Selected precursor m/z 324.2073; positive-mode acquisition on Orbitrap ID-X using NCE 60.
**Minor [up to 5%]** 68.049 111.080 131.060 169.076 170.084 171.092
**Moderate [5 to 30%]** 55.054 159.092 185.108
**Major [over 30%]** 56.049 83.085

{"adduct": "[M+H]+", "neutral_mass": "323.1998", "candidate_formulas": "C12H27ClFN7 (-0.1 ppm), C20H25N3O (+0.8 ppm), C18H30NO2P (-4.3 ppm), C19H30ClNO (-4.9 ppm); 9 CHNOPSFCl formulas within 5 ppm", "formula": "C20H25N3O", "fragments": "83.085 C6H11+, 56.049 C3H6N+, 55.054 C4H7+", "smiles": "O=C(CC1CCCC1)N1CC(n2c(C3CC3)nc3ccccc32)C1"}
